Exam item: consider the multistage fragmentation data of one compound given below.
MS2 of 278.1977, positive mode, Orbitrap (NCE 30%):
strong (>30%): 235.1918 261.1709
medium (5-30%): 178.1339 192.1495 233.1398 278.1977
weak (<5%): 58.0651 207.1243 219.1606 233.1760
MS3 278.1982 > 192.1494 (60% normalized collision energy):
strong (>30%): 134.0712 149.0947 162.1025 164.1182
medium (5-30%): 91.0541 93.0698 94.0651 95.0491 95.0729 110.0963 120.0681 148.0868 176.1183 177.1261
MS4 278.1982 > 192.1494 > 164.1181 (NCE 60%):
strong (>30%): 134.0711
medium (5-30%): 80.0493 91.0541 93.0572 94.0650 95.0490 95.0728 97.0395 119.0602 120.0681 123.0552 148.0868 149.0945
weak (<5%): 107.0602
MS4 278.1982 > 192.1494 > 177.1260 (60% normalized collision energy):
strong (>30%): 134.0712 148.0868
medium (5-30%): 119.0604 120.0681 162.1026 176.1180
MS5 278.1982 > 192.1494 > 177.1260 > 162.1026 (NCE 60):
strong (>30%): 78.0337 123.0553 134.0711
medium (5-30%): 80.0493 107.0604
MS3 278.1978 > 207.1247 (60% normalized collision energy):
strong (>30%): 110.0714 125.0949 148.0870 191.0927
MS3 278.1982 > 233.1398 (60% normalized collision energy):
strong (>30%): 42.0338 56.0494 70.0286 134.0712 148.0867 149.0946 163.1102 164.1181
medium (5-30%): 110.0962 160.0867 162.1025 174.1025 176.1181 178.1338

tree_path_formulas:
C14H24N5O+ -(C3H6N2O)-> C11H18N3+ -(C2H4)-> C9H14N3+
C14H24N5O+ -(C3H6N2O)-> C11H18N3+ -(CH3)-> C10H15N3+ -(CH3)-> C9H12N3+
C14H24N5O+ -(C4H9N)-> C10H15N4O+
C14H24N5O+ -(C2H7N)-> C12H17N4O+
Identify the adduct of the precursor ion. [M+H]+
Based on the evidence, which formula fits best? C14H23N5O
Report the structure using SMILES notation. CC(C)(C)c1ccnc(N2CCCN(C(N)=O)CC2)n1
